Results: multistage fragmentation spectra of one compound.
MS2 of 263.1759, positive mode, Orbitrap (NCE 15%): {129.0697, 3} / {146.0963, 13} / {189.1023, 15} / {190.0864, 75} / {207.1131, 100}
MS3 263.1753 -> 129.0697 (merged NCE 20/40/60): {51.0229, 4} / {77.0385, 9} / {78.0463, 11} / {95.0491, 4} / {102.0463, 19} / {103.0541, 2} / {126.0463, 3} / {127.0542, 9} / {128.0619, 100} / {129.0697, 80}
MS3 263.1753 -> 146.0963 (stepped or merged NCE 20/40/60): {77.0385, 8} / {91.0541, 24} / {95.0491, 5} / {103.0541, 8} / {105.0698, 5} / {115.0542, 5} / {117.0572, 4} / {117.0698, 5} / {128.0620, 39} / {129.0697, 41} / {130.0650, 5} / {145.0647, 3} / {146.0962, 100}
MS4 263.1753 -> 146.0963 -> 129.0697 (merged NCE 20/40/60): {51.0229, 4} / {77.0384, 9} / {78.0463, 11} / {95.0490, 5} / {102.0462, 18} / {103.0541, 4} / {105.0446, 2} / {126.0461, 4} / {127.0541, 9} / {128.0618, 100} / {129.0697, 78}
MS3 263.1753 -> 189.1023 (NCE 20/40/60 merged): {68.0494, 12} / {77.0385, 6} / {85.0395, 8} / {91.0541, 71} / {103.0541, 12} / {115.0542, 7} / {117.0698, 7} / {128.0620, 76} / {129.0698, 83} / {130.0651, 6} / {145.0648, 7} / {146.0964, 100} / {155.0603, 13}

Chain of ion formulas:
C15H23N2O2+ -(C5H14N2O2)-> C10H9+
C15H23N2O2+ -(C5H11NO2)-> C10H12N+ -(H3N)-> C10H9+
C15H23N2O2+ -(C4H10O)-> C11H13N2O+
Which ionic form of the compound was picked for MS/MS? [M+H]+
Neutral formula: C15H22N2O2
SMILES: CC(C)(C)OC(=O)N1CC(N)C(c2ccccc2)C1
